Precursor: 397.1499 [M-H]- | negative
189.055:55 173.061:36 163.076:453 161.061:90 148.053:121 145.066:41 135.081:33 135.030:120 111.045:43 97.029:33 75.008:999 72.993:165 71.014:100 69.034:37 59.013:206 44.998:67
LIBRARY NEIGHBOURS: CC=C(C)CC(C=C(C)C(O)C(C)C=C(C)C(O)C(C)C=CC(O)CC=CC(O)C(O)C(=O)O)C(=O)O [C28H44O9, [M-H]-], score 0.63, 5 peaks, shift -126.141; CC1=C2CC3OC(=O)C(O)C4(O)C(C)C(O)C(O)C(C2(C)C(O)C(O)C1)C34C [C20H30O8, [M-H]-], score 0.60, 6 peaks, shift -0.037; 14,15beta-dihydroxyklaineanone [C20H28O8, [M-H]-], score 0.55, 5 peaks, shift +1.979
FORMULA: C19H26O9
FRAGMENTS: 163.076 C10H11O2-; 148.053 C9H8O2-; 75.008 C2H3O3-; 72.993 C2HO3-; 59.013 C2H3O2-
SMILES: C=C(COC(=O)C(O)C(O)CO)C12OC1C1(C)C(=CC2=O)C(O)C(O)CC1C
INSTRUMENT: Orbitrap ID-X
COLLISION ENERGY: 60% (normalized)
